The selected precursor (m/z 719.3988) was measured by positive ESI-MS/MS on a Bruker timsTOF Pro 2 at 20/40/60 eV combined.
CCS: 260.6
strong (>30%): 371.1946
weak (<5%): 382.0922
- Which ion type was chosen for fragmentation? [2M+Na]+
- Which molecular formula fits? C19H28N2O4
- Note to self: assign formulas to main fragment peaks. 371.1946 C19H28N2NaO4+
